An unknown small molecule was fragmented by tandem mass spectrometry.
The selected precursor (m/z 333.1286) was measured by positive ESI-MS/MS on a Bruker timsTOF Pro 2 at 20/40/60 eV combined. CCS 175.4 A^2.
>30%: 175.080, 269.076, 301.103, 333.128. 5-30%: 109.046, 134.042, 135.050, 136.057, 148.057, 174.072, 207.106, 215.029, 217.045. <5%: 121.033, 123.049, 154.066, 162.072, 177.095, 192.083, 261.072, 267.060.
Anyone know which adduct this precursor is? [M+H]+. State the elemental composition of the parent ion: C14H22FN2O4S+. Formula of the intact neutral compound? C14H21FN2O4S. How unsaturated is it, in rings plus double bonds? 5. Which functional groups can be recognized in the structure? methoxy; aniline nitrogen; sulfonamide; benzene ring; pyrrolidine; aryl fluoride. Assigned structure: CNS(=O)(=O)c1ccc(N2CC(OC)CC2COC)c(F)c1.
